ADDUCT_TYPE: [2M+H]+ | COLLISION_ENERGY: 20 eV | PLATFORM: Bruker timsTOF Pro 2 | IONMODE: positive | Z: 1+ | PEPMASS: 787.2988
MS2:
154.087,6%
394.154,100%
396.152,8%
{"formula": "C19H24ClN3O4", "fragments": "154.087 C8H12NO2+", "smiles": "CCC(C(=O)Nc1ccc(C(=O)N2CCOCC2)c(Cl)c1)N1CCCC1=O"}
